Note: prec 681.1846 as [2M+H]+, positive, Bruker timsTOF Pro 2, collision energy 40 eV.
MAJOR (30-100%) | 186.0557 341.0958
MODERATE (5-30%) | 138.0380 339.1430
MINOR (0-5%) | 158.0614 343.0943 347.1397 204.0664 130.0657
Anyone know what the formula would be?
C18H16N2O3S
Product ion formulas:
186.0557 C11H8NO2+, 138.0380 C7H8NS+
Propose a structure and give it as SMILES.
Cc1ccc(-c2ocnc2C(=O)Nc2ccc(S(C)=O)cc2)cc1
